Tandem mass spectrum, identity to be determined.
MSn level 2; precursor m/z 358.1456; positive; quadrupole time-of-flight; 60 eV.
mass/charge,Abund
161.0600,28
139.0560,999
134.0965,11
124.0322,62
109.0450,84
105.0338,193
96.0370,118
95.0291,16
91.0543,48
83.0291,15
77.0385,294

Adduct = [M+H]+
Formula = C20H20FNO4
Smiles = COc1ccc2c(CC(=O)N(C)Cc3ccc(OC)c(F)c3)coc2c1
